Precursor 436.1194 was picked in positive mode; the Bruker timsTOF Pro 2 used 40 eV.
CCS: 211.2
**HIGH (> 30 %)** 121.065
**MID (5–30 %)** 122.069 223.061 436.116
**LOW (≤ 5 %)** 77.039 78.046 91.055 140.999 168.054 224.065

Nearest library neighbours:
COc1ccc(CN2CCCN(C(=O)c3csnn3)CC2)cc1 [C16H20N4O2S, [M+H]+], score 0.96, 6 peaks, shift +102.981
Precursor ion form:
[M+Na]+
Proposed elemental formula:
C22H23NO5S
Proposed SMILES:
O(C)c1ccc(CN(C(=O)c2oc3ccccc3c2C)C2CCS(=O)(=O)C2)cc1
